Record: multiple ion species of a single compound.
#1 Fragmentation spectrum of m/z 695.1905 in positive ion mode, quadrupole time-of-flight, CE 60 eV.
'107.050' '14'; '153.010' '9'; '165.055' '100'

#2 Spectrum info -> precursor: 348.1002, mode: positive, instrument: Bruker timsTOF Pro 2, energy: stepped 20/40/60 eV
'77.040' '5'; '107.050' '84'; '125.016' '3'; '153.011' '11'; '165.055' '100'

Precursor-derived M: 347.0916 from 695.1905 as [2M+H]+, 347.0929 from 348.1002 as [M+H]+.
1. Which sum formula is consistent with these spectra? C18H18ClNO4
2. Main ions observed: from the [2M+H]+ precursor, 165.055 C9H9O3+; 153.010 C8H6ClO+; 107.050 C7H7O+
3. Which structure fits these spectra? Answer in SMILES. Cc1ccc(C(=O)N(C)Cc2ccc(OCC(=O)O)cc2)cc1Cl
